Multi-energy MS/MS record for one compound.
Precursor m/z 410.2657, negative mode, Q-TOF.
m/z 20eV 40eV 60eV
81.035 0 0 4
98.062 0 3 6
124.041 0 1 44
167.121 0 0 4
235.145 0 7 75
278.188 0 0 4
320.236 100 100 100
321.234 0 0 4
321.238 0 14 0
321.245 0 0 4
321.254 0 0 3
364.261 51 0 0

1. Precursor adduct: [M+HCOO]-
2. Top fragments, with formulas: 364.261 C20H34N3O3-, 320.236 C18H30N3O2-, 235.145 C13H19N2O2-, 124.041 C6H6NO2-
3. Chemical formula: C20H35N3O3
4. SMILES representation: CC(O)C(NC(=O)C1CC1)C(=O)NCC1(N2CCCCC2)CCCCC1
